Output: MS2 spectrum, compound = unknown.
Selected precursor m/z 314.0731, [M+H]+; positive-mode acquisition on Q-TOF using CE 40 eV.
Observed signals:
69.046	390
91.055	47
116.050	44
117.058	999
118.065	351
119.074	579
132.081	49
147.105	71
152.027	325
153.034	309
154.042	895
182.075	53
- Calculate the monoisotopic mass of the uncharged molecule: 313.0652
- Precursor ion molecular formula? C13H17ClN3O2S+
- Determine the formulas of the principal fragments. 154.042 C8H9ClN+; 119.074 C8H9N+; 117.058 C8H7N+
- Annotate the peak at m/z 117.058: C8H7N+
- What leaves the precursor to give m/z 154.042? C5H8N2O2S
- Any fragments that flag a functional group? 91.055 = benzyl/tropylium
- Identify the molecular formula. C13H16ClN3O2S
- What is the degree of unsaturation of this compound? 7
- Functional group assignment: sulfonamide, benzene ring, imidazole, aryl chloride
- Inferred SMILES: CCS(=O)(=O)NCC(c1ccc(Cl)cc1)n1ccnc1
